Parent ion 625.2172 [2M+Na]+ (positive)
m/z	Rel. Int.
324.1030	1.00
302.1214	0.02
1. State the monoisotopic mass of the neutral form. 301.1136
2. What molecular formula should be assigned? C17H19NO2S
3. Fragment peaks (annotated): 324.1030 C17H19NNaO2S+
4. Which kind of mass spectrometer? Bruker timsTOF Pro 2
5. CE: 20 eV
6. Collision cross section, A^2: 284.8
